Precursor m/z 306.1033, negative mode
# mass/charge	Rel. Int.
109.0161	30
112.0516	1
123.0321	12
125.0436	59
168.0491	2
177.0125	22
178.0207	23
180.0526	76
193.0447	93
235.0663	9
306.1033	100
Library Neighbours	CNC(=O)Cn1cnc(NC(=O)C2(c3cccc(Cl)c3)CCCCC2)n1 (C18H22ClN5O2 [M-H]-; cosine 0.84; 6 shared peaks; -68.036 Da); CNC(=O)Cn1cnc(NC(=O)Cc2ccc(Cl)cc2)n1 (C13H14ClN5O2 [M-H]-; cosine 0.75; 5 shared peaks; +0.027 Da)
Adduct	[M-H]-
Formula	C13H17N5O2S
Fragments	235.0663 C10H11N4OS-; 180.0526 C6H6N5O2-; 125.0436 C7H9S-; 123.0321 C4H3N4O-; 109.0161 C3HN4O-
Smiles	CNC(=O)Cn1cnc(NC(=O)c2ccc(C(C)C)s2)n1
Instrument	Bruker timsTOF Pro 2
Collision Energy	20/40/60 eV combined
Ccs	178.2
